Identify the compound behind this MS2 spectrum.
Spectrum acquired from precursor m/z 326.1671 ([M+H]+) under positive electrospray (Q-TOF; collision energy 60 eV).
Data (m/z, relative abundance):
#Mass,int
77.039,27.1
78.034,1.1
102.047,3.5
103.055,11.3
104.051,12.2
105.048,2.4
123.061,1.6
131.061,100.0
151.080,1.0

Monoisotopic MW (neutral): 325.1590. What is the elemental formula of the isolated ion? C19H21FN3O+. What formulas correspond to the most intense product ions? 131.061 C8H7N2+; 103.055 C8H7+; 77.039 C6H5+. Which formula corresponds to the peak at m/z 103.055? C8H7+. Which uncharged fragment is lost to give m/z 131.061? C11H14FNO. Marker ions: 77.039 = phenyl. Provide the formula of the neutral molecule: C19H20FN3O. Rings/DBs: 11. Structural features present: tertiary amine, benzene ring, morpholine, pyrazole, aryl fluoride. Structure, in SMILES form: C1C(c2ccc(F)c(C)c2)OCCN1Cc1ccc2cn[nH]c2c1. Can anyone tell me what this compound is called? 6-{[2-(4-fluoro-3-methylphenyl)morpholin-4-yl]methyl}-1H-indazole.
